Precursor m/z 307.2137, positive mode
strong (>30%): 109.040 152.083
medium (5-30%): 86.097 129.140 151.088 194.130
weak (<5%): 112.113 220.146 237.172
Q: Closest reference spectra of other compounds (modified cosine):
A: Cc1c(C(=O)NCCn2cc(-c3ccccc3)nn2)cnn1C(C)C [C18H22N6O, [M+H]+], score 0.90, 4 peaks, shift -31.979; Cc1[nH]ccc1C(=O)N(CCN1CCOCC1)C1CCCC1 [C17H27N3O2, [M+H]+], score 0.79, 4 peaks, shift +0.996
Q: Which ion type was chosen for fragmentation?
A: [M+H]+
Q: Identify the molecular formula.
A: C16H26N4O2
Q: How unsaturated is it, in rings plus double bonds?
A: 6
Q: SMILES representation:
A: Cc1nn(C(C)C)cc1C(=O)N1CCNC(=O)C1CC(C)C
Q: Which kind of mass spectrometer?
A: Bruker timsTOF Pro 2
Q: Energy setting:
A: 40 eV
Q: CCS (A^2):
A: 176.4
